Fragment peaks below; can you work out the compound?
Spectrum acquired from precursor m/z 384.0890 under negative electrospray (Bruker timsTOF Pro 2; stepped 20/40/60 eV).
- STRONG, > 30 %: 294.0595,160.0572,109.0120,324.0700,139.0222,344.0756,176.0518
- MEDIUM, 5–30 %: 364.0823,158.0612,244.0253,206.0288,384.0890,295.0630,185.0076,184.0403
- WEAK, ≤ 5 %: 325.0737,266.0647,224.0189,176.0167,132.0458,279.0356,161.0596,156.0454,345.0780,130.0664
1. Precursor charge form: [M-H]-
2. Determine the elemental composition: C18H18F3NO3S
3. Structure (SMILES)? Cc1ccc(CNC(=O)c2cc3c(s2)CCOC3)c(OCC(F)(F)F)c1
